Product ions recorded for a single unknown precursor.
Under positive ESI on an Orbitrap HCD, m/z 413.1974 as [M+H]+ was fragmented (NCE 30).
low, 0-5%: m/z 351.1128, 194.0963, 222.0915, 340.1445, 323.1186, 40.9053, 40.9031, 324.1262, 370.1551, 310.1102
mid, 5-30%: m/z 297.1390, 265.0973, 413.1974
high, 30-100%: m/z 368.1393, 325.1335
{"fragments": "368.1393 C23H18N3O2+, 351.1128 C23H15N2O2+, 325.1335 C22H17N2O+, 297.1390 C21H17N2+, 265.0973 C16H13N2O2+", "neutral_losses": "C2H7N (dimethylamine or ethylamine) to 368.1393", "formula": "C25H24N4O2", "smiles": "CN(C)Cc1cccc(N=C(c2ccccc2)c2c(O)[nH]c3cc(C(N)=O)ccc23)c1"}
